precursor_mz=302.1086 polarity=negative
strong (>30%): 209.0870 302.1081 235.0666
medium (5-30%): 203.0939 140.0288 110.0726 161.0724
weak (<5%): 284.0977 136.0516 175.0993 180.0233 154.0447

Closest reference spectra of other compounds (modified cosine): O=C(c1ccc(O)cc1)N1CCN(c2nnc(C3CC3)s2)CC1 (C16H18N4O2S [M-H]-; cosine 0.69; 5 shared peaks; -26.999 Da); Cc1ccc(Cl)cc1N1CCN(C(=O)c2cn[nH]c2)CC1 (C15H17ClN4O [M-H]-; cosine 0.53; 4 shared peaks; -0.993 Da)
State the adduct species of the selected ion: [M-H]-
Candidate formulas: C14H17N5OS (+1.6 ppm), C10H22FNO6S (+2.3 ppm), C11H15F2N5O3 (+5.2 ppm); 35 CHNOPSFCl formulas within 10 ppm
Formula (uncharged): C14H17N5OS
Compute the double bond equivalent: 9
Structure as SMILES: O=C(NC1(CNc2nc(C3CC3)ns2)CC1)c1ccc[nH]1
MS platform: Bruker timsTOF Pro 2
Energy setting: 20 eV
Collision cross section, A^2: 176.5
